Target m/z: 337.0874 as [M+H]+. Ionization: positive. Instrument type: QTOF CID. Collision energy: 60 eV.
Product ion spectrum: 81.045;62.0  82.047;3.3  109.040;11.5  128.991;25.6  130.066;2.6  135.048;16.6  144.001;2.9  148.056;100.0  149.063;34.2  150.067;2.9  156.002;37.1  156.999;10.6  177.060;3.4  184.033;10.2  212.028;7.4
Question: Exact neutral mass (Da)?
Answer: 336.0789
Question: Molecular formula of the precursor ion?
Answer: C15H15ClFN4O2+
Question: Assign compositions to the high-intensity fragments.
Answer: 184.033 C9H8ClFN+, 156.002 C7H4ClFN+, 148.056 C9H7FN+, 135.048 C8H6FN+, 128.991 C6H3ClF+
Question: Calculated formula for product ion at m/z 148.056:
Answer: C9H7FN+
Question: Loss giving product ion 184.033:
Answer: C6H7N3O2
Question: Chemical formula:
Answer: C15H14ClFN4O2
Question: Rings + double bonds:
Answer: 10
Question: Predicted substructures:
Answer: amide, lactam, benzene ring, pyrazole, aryl fluoride, aryl chloride
Question: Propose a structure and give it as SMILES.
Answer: c1(CC(=O)NC2CC(=O)N(c3ccc(Cl)c(F)c3)C2)ccn[nH]1
